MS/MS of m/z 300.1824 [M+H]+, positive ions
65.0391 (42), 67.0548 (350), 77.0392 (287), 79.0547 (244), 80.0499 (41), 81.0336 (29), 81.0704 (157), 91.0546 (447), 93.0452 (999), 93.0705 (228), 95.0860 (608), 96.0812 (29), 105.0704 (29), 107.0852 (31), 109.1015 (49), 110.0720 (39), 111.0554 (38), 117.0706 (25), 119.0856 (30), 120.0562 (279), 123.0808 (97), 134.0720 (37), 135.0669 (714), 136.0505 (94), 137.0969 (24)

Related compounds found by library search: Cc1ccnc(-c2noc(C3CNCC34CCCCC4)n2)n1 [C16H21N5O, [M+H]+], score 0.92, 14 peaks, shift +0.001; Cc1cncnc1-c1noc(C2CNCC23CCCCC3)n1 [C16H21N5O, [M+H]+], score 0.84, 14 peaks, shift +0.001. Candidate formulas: C16H21N5O (+1.7 ppm), C13H22FN5O2 (-2.1 ppm), C8H25N7O3S (+3.9 ppm); 17 CHNOPSFCl formulas within 10 ppm. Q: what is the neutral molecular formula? C16H21N5O. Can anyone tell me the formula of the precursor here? C16H22N5O+. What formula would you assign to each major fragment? 135.0669 C6H7N4+, 95.0860 C7H11+, 93.0452 C5H5N2+. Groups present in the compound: secondary amine, pyrrolidine, pyrimidine. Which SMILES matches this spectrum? Cc1cnc(-c2noc(C3CNCC34CCCCC4)n2)nc1. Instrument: Bruker timsTOF Pro 2. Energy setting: 60 eV. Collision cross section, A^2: 178.0.
